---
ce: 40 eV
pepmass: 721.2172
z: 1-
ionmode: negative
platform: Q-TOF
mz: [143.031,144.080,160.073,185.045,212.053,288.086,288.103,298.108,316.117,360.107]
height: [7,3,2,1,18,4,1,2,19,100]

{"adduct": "[2M-H]-", "neutral_mass": "361.1126", "formula": "C19H17F2NO4", "smiles": "O=C(O)C1CCC(c2ccccc2)N1C(=O)c1ccc(OC(F)F)cc1"}
